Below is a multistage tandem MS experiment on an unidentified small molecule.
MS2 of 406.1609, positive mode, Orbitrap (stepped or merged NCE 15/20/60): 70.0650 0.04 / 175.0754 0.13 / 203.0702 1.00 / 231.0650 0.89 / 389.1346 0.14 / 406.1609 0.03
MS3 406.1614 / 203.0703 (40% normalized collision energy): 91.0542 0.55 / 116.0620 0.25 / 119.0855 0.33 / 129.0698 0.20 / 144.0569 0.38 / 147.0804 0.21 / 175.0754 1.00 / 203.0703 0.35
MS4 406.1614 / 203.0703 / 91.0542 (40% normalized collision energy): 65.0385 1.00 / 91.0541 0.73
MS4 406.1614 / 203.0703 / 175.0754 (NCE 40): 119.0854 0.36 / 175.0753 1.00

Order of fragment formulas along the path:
C19H24N3O7+, minus C7H13N3O4 gives C12H11O3+, minus CO gives C11H11O2+
Which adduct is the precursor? [M+H]+
Identify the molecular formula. C19H23N3O7
What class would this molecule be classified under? Carboxylic acids and derivatives / Amino acids, peptides, and analogues
What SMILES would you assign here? Cc1cc(O)c2c(C)c(CC(=O)NC(CCCNC(N)=O)C(=O)O)c(=O)oc2c1
Exam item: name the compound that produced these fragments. EiM07-28518
